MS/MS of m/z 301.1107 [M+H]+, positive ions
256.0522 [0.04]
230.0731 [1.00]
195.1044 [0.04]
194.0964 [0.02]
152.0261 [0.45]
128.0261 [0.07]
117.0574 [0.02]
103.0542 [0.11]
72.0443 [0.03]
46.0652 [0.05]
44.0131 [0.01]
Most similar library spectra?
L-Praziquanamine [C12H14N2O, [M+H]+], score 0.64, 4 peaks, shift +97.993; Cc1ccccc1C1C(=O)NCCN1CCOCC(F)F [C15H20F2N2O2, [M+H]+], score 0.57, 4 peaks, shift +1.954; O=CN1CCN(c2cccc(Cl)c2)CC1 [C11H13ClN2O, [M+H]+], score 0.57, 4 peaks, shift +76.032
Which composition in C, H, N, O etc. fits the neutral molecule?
C17H17ClN2O
Formula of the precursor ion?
C17H18ClN2O+
Which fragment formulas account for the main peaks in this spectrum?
230.0731 C14H13ClN+, 152.0261 C8H7ClN+, 128.0261 C6H7ClN+, 103.0542 C8H7+, 46.0652 C2H8N+
Assign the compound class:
Benzoxazines
Identify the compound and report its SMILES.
CCN=C1Nc2ccc(Cl)cc2C(C)(c2ccccc2)O1
What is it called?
6-chloro-N-ethyl-4-methyl-4-phenyl-3,1-benzoxazin-2-amine
Instrument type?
Orbitrap ID-X
CE:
30% (normalized)
